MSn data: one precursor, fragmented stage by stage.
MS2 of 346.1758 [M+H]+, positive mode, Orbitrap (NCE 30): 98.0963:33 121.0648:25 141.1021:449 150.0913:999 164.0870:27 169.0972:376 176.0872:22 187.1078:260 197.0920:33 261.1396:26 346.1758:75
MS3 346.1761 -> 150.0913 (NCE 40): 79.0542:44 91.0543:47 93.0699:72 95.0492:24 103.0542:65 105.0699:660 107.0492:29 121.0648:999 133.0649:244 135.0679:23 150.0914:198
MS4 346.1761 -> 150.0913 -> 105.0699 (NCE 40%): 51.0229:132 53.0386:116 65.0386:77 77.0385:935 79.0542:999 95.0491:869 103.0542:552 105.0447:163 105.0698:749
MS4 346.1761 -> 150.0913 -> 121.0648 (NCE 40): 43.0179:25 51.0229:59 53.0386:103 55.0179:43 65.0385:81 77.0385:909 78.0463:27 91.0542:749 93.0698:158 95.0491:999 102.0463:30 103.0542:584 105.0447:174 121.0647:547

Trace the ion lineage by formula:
C18H24N3O4+ -(C9H12N2O3)-> C9H12NO+ -(CH3NO)-> C8H9+
C18H24N3O4+ -(C9H12N2O3)-> C9H12NO+ -(CH3N)-> C8H9O+
Formula	C18H23N3O4
Smiles	CCC1(CC)NC(=O)N(CC(=O)N2CCc3ccc(O)cc3C2)C1=O
